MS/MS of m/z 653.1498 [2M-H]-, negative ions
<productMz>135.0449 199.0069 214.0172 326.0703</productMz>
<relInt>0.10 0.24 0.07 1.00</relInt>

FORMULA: C14H17NO6S
NAME: (2S)-3-cyclopropyl-2-(2,3-dihydro-1,4-benzodioxine-5-sulfonamido)propanoic acid
SMILES: O=C(O)C(CC1CC1)NS(=O)(=O)c1cccc2c1OCCO2
INSTRUMENT: Bruker timsTOF Pro 2
COLLISION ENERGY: stepped 20/40/60 eV
CCS: 236.0
